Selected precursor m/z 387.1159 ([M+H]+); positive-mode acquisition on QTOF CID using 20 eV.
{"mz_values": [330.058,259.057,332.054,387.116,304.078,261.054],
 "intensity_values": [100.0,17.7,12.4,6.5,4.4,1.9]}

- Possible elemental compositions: C23H18N2O2S (-0.7 ppm), C15H22N4O4S2 (+1.0 ppm), C21H12F2N6 (-1.4 ppm), C12H20F6N2O3S (-3.3 ppm), C23H18ClF3 (+9.6 ppm); 163 CHNOPSFCl formulas within 10 ppm
- What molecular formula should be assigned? C15H22N4O4S2
- Report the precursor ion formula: C15H23N4O4S2+
- Main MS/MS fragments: 330.058 C12H16N3O4S2+; 304.078 C11H18N3O3S2+; 259.057 C10H15N2O2S2+
- Compound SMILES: Cc1ccc(S(=O)(=O)N2CCN(CC(=O)NC(=O)NC3CC3)CC2)s1
